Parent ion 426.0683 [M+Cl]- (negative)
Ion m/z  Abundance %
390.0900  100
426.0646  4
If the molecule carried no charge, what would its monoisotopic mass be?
391.0987
Identify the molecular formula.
C20H19ClFNO4
Assigned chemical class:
Benzopyrans / 1-benzopyrans
Record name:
Tonabersat
Annotation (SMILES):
CC(=O)c1ccc2c(c1)C(NC(=O)c1ccc(F)c(Cl)c1)C(O)C(C)(C)O2
Instrument:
Orbitrap ID-X
CE:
NCE 15%
